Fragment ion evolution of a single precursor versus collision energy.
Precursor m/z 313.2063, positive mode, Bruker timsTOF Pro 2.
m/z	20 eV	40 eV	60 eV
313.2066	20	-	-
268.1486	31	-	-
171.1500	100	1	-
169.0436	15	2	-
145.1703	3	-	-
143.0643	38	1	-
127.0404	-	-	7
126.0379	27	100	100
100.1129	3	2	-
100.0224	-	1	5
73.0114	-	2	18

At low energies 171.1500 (C9H19N2O+) dominates the spectrum; 126.0379 (C6H8NS+) does so at high energies.
Determine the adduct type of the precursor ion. [M+H]+. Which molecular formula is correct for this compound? C15H28N4OS. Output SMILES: CCC(CC)(CNC(=O)NC(C)c1nc(C)cs1)N(C)C.
